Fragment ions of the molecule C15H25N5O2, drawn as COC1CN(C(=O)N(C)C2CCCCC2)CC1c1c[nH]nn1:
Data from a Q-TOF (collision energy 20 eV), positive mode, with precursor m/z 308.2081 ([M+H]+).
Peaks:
83.086 46 C6H11+
96.055 3 C4H6N3+
114.128 11 C7H16N+
140.108 100 C8H14NO+
169.109 45 C7H13N4O+
170.108 3
195.089 81 C8H11N4O2+
226.130 76 C9H16N5O2+
251.187 2
280.203 3
308.209 96 C15H26N5O2+
Ion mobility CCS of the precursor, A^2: 259.0
